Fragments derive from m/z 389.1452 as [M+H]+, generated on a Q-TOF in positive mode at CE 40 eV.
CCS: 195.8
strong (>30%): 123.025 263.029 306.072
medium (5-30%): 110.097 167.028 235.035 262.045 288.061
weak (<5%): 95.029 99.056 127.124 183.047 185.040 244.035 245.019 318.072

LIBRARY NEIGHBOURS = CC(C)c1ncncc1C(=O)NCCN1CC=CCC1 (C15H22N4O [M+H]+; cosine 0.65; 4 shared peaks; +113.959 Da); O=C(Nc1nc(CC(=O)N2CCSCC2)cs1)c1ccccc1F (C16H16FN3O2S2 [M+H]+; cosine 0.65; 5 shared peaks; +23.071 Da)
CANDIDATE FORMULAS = C17H15F3N8 (+1.9 ppm), C19H21FN4O2S (+2.6 ppm), C17H23F2N2O4P (+4.1 ppm), C9H22F5N6O3P (-8.2 ppm); 131 CHNOPSFCl formulas within 10 ppm
FORMULA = C19H21FN4O2S
FRAGMENTS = 306.072 C14H13FN3O2S+, 263.029 C12H8FN2O2S+, 123.025 C7H4FO+
SMILES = O=C(Cc1csc(NC(=O)c2ccccc2F)n1)NCCN1CC=CCC1
